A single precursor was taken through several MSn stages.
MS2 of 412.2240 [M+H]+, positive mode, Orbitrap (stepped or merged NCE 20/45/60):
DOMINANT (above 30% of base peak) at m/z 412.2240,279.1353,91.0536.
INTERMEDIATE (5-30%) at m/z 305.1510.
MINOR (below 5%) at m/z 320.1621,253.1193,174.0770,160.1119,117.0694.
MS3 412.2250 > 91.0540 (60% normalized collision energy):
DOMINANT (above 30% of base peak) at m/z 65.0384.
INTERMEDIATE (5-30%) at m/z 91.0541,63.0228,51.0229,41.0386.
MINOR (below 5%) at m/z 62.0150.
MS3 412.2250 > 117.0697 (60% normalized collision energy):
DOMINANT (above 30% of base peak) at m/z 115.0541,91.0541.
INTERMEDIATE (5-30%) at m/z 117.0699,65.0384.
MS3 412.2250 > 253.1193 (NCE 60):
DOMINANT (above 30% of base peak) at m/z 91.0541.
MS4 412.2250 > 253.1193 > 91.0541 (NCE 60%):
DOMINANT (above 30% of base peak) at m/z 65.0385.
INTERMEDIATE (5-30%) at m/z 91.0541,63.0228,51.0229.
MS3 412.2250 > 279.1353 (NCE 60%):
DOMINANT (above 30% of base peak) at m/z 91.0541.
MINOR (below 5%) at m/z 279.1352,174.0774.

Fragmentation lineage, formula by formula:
C24H26N7+ -(C17H19N7)-> C7H7+
C24H26N7+ -(C15H17N7)-> C9H9+
C24H26N7+ -(C11H13N)-> C13H13N6+ -(C6H6N6)-> C7H7+
C24H26N7+ -(C9H11N)-> C15H15N6+
Composition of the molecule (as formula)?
C24H25N7
Give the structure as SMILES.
c1ccc(CNc2nc(N3CCN(Cc4ccccc4)CC3)nc3nccnc23)cc1
Known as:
N-benzyl-2-(4-benzylpiperazin-1-yl)pteridin-4-amine
